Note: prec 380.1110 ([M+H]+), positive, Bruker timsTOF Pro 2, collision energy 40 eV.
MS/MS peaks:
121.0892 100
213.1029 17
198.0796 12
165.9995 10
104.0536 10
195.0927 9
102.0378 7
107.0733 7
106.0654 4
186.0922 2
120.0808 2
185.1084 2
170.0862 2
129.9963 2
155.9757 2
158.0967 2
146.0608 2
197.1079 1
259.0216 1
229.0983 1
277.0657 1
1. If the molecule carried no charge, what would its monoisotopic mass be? 379.1024
2. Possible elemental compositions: C17H21N3O3S2 (+3.4 ppm), C20H17F4NS (+5.1 ppm), C9H15ClF5N9 (-5.8 ppm); 128 CHNOPSFCl formulas within 10 ppm
3. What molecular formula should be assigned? C17H21N3O3S2
4. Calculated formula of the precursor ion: C17H22N3O3S2+
5. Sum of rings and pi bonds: 9
6. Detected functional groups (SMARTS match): amide, sulfonamide, thioether, benzene ring
7. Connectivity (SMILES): Cc1cc(C)cc(NC(=O)c2cc(S(=O)(=O)N3CCSCC3)c[nH]2)c1
